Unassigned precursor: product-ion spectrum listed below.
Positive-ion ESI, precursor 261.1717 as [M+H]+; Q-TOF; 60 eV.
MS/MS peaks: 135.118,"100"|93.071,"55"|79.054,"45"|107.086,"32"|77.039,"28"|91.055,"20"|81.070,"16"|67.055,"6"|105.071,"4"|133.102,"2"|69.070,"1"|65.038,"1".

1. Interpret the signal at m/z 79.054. C6H7+
2. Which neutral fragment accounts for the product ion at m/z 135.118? C4H6N4O
3. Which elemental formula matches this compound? C14H20N4O
4. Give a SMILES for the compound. O=C(NCc1nnc[nH]1)C12CC3CC(CC(C3)C1)C2
